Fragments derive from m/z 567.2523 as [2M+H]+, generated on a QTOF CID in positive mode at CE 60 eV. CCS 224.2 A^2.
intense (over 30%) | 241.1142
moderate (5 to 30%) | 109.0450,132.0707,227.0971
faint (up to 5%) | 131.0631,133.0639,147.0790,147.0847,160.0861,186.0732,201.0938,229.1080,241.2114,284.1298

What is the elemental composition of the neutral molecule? C15H14FN5
Which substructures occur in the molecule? aniline nitrogen; benzene ring; aryl fluoride
Q: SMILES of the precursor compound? Cn1nnnc1-c1cccc(NCc2cccc(F)c2)c1
